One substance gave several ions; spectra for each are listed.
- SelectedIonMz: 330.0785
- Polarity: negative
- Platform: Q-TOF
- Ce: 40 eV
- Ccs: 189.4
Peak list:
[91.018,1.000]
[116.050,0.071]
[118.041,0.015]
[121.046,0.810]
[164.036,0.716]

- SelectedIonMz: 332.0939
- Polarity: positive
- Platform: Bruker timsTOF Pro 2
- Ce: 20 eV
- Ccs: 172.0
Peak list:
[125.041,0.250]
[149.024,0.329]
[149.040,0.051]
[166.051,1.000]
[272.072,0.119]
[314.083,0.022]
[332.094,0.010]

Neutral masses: 331.0858 from 330.0785 as [M-H]-; 331.0866 from 332.0939 as [M+H]+.
- Give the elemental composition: C17H14FNO5
- Which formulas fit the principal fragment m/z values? from the [M-H]- precursor, 164.036 C8H6NO3-; 121.046 C8H6F-; 116.050 C8H6N-; 91.018 C6H3O-
- Which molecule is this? 3-[(1,3-dioxaindan-4-yl)formamido]-3-(4-fluorophenyl)propanoic acid
- Candidate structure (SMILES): O=C(O)CC(NC(=O)c1cccc2c1OCO2)c1ccc(F)cc1
